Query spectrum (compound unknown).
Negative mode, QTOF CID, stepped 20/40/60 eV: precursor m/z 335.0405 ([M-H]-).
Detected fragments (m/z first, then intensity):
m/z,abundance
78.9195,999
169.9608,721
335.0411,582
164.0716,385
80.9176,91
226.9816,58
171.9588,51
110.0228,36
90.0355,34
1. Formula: C15H17BrN2O2
2. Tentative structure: O=C(CNC(=O)C1CC=CCC1)Nc1ccccc1Br
